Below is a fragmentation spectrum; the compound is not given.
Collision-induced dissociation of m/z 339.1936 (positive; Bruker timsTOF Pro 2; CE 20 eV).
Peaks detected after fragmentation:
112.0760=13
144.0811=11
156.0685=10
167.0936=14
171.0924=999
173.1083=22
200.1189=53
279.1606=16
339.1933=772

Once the [M+H]+ adduct is accounted for, M = 339.1936 - 1.0073 = 338.1863 Da.
Within 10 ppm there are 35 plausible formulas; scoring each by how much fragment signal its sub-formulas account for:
C15H23FN6O2 -1.0 ppm, 100%
C10H24ClFN10 +1.6 ppm, 97%
C18H22N6O +2.4 ppm, 100%
C16H27N4O2P -2.5 ppm, 100%
C15H26N6OS -7.6 ppm, 99%
Tie-break: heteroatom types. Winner C18H22N6O (+2.4 ppm, RDBE 11); runner-up C15H23FN6O2 needs more element kinds.
Breaking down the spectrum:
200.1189 C12H14N3+, loss of C6H9N3O
171.0924 C11H11N2+, loss of C7H12N4O
Putative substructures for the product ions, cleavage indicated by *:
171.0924 *Cc1ccnn1-c1ccccc1C
Everything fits COC1CN(Cc2ccnn2-c2ccccc2C)CC1c1c[nH]nn1, a C18H22N6O molecule.
